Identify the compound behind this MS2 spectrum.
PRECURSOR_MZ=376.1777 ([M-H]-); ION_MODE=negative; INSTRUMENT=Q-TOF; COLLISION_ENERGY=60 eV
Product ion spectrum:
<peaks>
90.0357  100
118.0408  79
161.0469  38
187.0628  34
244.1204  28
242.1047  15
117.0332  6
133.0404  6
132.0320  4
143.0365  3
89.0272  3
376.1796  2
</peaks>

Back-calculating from [M-H]-, 376.1777 + 1.0073 yields a neutral mass of 377.1850 Da.
Accurate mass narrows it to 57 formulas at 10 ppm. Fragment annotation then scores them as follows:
C21H23N5O2 -0.5 ppm, 100%
C18H27ClF3N3 +1.1 ppm, 100%
C16H24ClN9 +1.7 ppm, 100%
C19H22F3N5 +6.0 ppm, 100%
Although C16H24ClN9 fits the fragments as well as C21H23N5O2 does, the formula is C21H23N5O2 (-0.5 ppm, RDBE 13).
How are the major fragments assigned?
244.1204 C12H14N5O-, loss of C9H8O
187.0628 C9H7N4O-, loss of C12H15NO
161.0469 C7H5N4O-, loss of C14H17NO
118.0408 C6H4N3-, loss of C15H18N2O2
90.0357 C6H4N-, loss of C15H18N4O2
Which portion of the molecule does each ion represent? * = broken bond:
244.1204 *N1CCC(NC(=O)c2cccc3nn[nH]c23)CC1
161.0469 *NC(=O)c1cccc2nn[nH]c12
118.0408 *c1cccc2nn[nH]c12
Structure: O=C(NC1CCN(C(=O)CCc2ccccc2)CC1)c1cccc2nn[nH]c12 (C21H23N5O2).
